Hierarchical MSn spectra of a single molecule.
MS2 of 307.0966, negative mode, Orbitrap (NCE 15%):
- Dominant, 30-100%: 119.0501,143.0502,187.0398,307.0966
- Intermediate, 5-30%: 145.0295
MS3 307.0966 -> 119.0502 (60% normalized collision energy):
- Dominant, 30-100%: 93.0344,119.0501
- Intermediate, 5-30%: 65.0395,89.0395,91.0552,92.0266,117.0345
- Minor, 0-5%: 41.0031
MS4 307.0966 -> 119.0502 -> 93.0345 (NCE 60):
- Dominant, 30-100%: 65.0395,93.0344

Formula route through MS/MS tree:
C19H15O4- -(C11H8O3)-> C8H7O- -(C2H2)-> C6H5O-
What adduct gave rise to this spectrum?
[M-H]-
Provide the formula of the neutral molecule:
C19H16O4
What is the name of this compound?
Bisdemethoxycurcumin
2D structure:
c1cc(C=CC(=O)CC(=O)C=Cc2ccc(O)cc2)ccc1O
